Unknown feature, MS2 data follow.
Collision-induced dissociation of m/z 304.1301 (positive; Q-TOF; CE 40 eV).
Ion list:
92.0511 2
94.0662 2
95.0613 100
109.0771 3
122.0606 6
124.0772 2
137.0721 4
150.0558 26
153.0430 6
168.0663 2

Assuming [M+H]+, what neutral mass results? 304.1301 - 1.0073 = 303.1228 Da.
36 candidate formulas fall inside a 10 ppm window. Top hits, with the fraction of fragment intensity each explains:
C12H18FN3O5 -0.7 ppm, 100%
C15H17N3O4 +3.0 ppm, 100%
C10H18ClN7O2 +5.8 ppm, 100%
Equal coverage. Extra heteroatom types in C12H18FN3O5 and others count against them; C15H17N3O4 stands (+3.0 ppm, RDBE 9).
What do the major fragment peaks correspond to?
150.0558 C8H8NO2+, loss of C7H10N2O2
137.0721 C7H9N2O+, loss of C8H9NO3
122.0606 C7H8NO+, loss of C8H10N2O3
109.0771 C6H9N2+, loss of C9H9NO4
95.0613 C5H7N2+, loss of C10H11NO4
Assign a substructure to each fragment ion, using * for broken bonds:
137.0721 *C(=O)CCc1cnn(C)c1
122.0606 *Nc1ccc(*)cc1OC
109.0771 *CCc1cnn(C)c1
95.0613 *Cc1cnn(C)c1
Hit: 3-methoxy-4-[3-(1-methyl-1H-pyrazol-4-yl)propanamido]benzoic acid, C15H17N3O4, COc1cc(C(=O)O)ccc1NC(=O)CCc1cnn(C)c1
